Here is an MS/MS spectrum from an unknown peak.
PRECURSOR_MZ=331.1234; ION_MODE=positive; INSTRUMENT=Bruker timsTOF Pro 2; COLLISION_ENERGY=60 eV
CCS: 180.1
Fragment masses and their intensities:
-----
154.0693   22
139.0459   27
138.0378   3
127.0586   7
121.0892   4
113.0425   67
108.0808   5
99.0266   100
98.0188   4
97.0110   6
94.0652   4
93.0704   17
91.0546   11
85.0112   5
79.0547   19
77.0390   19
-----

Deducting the [M+H]+ adduct from the precursor gives 331.1234 - 1.0073 = 330.1161 Da.
66 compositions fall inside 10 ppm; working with C16H18N4O2S (+3.3 ppm; RDBE 10).
Explained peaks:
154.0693 C8H12NS+, loss of C8H7N3O2
139.0459 C7H9NS+, loss of C9H10N3O2
138.0378 C7H8NS+, loss of C9H11N3O2
Substructures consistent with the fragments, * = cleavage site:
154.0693 *Cc1nc(C(C)(C)C)cs1
139.0459 *c1nc(C(C)(C)C)cs1
138.0378 *c1nc(C(C)(C)C)cs1
This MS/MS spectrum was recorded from C(c1nc(C(C)(C)C)cs1)n1c(=O)c(C#N)cn(C2CC2)c1=O, which has the formula C16H18N4O2S.
